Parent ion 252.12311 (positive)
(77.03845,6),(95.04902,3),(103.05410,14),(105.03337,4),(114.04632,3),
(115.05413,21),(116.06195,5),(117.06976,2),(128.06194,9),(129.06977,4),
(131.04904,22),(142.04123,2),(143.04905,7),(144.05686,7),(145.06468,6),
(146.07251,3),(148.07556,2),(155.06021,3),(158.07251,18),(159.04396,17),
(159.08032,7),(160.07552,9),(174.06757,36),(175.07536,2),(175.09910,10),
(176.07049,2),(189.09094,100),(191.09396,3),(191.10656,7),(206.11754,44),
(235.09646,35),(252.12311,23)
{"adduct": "[M+H]+", "candidate_formulas": "C13H17NO4 (+0.3 ppm), C11H19F2NOS (+1.2 ppm), C8H18ClN5O2 (+3.7 ppm), C10H18FNO5 (-4.3 ppm), C7H18N5O3P (+4.4 ppm)", "formula": "C13H17NO4", "fragments": "206.11754 C12H16NO2+; 189.09094 C12H13O2+; 174.06757 C11H10O2+", "smiles": "COc1ccc(OC)c2c1CCC(N)(C(=O)O)C2", "instrument": "Orbitrap ID-X, MSn scans merged into one pseudo-MS2", "collision_energy": "stepped or merged NCE 15/20/40/60"}
